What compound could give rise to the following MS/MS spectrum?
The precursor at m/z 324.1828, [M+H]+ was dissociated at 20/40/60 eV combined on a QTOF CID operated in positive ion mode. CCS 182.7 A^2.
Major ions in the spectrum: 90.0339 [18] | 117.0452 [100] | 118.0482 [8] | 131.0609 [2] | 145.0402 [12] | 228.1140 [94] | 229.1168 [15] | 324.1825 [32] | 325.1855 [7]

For [M+H]+ the neutral molecule weighs 324.1828 - 1.0073 = 323.1755.
21 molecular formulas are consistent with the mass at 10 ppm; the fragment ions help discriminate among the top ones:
C15H22FN5O2 -0.7 ppm, 52%
C16H26N3O2P -2.3 ppm, 52%
C18H21N5O +2.8 ppm, 88%
Most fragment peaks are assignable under C18H21N5O, so it is kept (+2.8 ppm, RDBE 11).
Assigned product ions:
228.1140 C13H14N3O+, loss of C5H8N2
145.0402 C8H5N2O+, loss of C10H17N3
117.0452 C7H5N2+, loss of C11H17N3O
90.0339 C6H4N+, loss of C12H18N4O
With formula C18H21N5O, the structure that explains the spectrum is Cc1cc(C)n(CC2CCCN2C(=O)c2ccc(C#N)c(C)n2)n1.
